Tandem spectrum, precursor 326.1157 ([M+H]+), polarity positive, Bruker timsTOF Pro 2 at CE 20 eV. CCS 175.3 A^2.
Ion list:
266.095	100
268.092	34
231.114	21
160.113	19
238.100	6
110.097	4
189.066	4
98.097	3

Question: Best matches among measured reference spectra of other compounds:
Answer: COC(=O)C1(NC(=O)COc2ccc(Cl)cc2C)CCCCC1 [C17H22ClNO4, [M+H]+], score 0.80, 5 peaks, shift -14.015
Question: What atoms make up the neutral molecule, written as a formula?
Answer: C16H20ClNO4
Question: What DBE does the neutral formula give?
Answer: 7
Question: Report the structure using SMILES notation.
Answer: O=C(OC)C1(NC(=O)COc2ccc(Cl)cc2)CCCCC1
Question: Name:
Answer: methyl 1-[2-(4-chlorophenoxy)acetamido]cyclohexane-1-carboxylate
